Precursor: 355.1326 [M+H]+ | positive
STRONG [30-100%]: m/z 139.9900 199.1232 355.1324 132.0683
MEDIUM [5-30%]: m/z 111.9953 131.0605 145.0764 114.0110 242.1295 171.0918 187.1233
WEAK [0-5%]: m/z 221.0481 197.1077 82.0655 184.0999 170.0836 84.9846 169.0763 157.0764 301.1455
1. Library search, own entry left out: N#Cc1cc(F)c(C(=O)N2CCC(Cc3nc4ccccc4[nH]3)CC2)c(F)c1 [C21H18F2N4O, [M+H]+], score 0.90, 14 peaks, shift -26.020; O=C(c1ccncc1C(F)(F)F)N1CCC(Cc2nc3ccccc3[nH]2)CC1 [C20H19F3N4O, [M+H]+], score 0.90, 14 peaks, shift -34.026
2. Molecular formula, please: C19H19ClN4O
3. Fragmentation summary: 199.1232 C13H15N2+, 139.9900 C6H3ClNO+, 132.0683 C8H8N2+, 131.0605 C8H7N2+, 111.9953 C5H3ClN+
4. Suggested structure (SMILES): O=C(c1ccncc1Cl)N1CCC(Cc2nc3ccccc3[nH]2)CC1
5. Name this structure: 2-{[1-(3-chloropyridine-4-carbonyl)piperidin-4-yl]methyl}-1H-1,3-benzodiazole
6. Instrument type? Bruker timsTOF Pro 2
7. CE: 40 eV
8. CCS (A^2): 182.1
